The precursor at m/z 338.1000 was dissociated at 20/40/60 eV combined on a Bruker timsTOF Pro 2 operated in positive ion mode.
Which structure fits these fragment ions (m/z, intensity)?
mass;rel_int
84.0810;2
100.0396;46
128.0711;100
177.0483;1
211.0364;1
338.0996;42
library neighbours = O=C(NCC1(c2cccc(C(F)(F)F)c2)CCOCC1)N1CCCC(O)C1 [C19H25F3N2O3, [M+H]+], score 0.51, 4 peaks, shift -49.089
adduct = [M+H]+
neutral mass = 337.0919
candidate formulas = C12H20FN3O3S2 (-0.9 ppm), C15H19N3O2S2 (+2.5 ppm), C12H23ClF3NS2 (+4.4 ppm), C10H19F4N3OS2 (+6.4 ppm), C9H16ClN7O5 (+7.7 ppm); 82 CHNOPSFCl formulas within 10 ppm
formula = C15H19N3O2S2
smiles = Cc1nc(SCCCN2CCOC2=O)c2c(C)c(C)sc2n1
